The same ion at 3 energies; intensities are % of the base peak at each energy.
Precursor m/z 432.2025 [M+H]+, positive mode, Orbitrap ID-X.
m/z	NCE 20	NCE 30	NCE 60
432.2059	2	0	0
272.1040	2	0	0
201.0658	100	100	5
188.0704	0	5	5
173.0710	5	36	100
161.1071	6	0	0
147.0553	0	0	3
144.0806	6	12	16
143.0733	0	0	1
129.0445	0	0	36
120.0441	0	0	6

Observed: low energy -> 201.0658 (C11H9N2O2+) base peak; high energy -> 173.0710 (C10H9N2O+) base peak.
{"fragments": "201.0658 C11H9N2O2+; 173.0710 C10H9N2O+; 144.0806 C10H10N+; 129.0445 C8H5N2+", "formula": "C24H25N5O3", "class": "Carboxylic acids and derivatives", "smiles": "CC(NC(=O)C(C)n1cnc2ccccc2c1=O)C(=O)NCCc1c[nH]c2ccccc12"}
